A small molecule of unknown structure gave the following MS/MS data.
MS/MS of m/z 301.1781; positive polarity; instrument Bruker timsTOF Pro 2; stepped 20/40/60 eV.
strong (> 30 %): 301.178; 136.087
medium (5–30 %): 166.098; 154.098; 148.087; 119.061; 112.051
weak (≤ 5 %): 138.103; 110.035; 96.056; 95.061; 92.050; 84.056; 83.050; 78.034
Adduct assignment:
[M+H]+
Neutral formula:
C15H20N6O
In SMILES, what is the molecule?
Cc1nnc(C2OCCC2CNc2ccnc(C3CC3)n2)[nH]1
Which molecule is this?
2-cyclopropyl-N-{[(2S,3S)-2-(5-methyl-4H-1,2,4-triazol-3-yl)oxolan-3-yl]methyl}pyrimidin-4-amine
